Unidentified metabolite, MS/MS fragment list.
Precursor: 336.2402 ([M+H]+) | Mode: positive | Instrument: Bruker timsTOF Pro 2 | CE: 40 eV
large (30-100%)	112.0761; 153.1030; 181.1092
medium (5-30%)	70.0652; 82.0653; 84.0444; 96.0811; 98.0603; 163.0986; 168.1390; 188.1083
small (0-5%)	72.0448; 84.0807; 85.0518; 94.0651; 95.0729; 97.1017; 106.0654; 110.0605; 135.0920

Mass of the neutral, [M+H]+ basis: 336.2402 - 1.0073 = 335.2329 Da
At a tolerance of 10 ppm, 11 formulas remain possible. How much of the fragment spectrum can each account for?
C14H30FN5O3 -1.0 ppm, 96%
C17H29N5O2 +2.4 ppm, 100%
C15H34N3O3P -2.6 ppm, 82%
C12H30ClN9 +4.9 ppm, 81%
C15H28F3N5 +9.7 ppm, 80%
Fragment-based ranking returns C17H29N5O2; error = +2.4 ppm, RDBE = 6.
Here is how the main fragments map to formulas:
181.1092 C8H13N4O+, loss of C9H17NO
153.1030 C8H13N2O+, loss of C9H17N3O
112.0761 C6H10NO+, loss of C11H20N4O
98.0603 C5H8NO+, loss of C12H22N4O
96.0811 C6H10N+, loss of C11H20N4O2
84.0444 C4H6NO+, loss of C13H24N4O
82.0653 C5H8N+, loss of C12H22N4O2
Structural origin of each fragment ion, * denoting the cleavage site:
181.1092 *CN1CCC(O)(Cn2ccnn2)C1
Compound: O=C(CCN1CCC(O)(Cn2ccnn2)C1)NCC1CCCCC1; Formula: C17H29N5O2
